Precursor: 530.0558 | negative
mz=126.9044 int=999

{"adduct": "[M-H]-", "formula": "C21H21F3IN3O2", "precursor_ion": "C21H20F3IN3O2-", "fragments": "126.9044 I-", "smiles": "c1cc(C(=O)N2CC(O)(C3CCCCN3)C2)c(Nc2ccc(I)cc2F)c(F)c1F", "name": "Cobimetinib", "instrument": "Orbitrap ID-X", "collision_energy": "NCE 60"}
